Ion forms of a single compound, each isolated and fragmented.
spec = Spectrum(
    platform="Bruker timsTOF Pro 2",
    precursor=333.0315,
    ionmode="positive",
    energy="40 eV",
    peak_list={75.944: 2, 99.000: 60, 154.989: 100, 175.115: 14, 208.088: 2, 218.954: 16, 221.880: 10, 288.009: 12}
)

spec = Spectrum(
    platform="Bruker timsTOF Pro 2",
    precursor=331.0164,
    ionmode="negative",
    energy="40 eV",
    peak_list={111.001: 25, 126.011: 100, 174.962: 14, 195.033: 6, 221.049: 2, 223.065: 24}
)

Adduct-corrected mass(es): 332.0242 from 333.0315 as [M+H]+, 332.0237 from 331.0164 as [M-H]-.
{"formula": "C12H13ClN2O5S", "fragments": "from the [M-H]- precursor, 174.962 C6H4ClO2S-; 111.001 C6H4Cl-", "smiles": "NC(=O)C1CCCN1S(=O)(=O)c1ccc(C(=O)O)c(Cl)c1"}
